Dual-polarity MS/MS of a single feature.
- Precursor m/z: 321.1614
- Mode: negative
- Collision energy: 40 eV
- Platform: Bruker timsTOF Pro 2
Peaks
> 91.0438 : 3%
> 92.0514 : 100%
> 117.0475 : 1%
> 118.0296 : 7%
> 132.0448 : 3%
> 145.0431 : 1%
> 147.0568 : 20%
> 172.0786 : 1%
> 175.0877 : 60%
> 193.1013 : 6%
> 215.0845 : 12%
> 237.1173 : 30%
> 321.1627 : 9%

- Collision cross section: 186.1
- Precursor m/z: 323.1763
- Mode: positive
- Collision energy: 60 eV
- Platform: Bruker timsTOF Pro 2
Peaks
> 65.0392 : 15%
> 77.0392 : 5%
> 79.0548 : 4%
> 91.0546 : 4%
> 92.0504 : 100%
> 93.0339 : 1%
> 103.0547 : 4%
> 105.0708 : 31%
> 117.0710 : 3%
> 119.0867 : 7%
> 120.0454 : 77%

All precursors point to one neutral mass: 322.1687 from 321.1614 as [M-H]-; 322.1690 from 323.1763 as [M+H]+.
Formula: C20H22N2O2
Fragments: from the [M-H]- precursor, 237.1173 C16H15NO-; 215.0845 C12H11N2O2-; 175.0877 C10H11N2O-; 147.0568 C8H7N2O-; 92.0514 C6H6N-
Smiles: Cc1ccc(CCC(=O)Nc2ccc(C(=O)NC3CC3)cc2)cc1
Name: N-cyclopropyl-4-[3-(4-methylphenyl)propanamido]benzamide
